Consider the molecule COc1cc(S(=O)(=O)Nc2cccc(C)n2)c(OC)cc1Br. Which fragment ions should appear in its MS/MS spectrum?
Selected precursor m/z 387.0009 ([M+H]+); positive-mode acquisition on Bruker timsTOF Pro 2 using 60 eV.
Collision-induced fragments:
108.069;100 (C6H8N2+) | 81.057;96 | 80.050;79 (C5H6N+) | 78.047;68 | 108.057;40 (C7H8O+) | 154.950;23 (C6H4Br+) | 200.957;20 | 169.937;20 (C6H3BrO+) | 77.038;15 (C6H5+) | 124.053;11 | 76.031;9 (C6H4+) | 109.029;8 | 172.959;6 (C6H6BrO+) | 91.041;6 | 94.041;6 | 202.968;5
CCS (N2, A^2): 177.4
